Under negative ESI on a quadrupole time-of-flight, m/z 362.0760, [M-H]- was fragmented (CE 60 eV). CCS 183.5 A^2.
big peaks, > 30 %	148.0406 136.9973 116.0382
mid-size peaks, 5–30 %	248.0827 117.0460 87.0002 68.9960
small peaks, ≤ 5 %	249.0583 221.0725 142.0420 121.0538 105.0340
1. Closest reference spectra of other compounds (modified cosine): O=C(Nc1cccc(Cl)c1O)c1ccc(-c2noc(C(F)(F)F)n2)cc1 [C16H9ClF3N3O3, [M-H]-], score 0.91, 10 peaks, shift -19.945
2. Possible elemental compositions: C9H14ClF4N7O2 (-0.2 ppm), C17H12F3N3O3 (+0.6 ppm), C17H15ClF5N (+5.4 ppm), C19H19ClFNOS (-7.5 ppm), C14H22Cl2F3NS (+8.4 ppm); 118 CHNOPSFCl formulas within 10 ppm
3. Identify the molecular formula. C17H12F3N3O3
4. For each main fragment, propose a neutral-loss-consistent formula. 248.0827 C15H10N3O-; 148.0406 C8H6NO2-; 136.9973 C3F3N2O-; 121.0538 C7H7NO-; 117.0460 C7H5N2-; 116.0382 C7H4N2-; 68.9960 CF3-
5. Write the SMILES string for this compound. Cc1ccc(O)c(NC(=O)c2ccc(-c3noc(C(F)(F)F)n3)cc2)c1
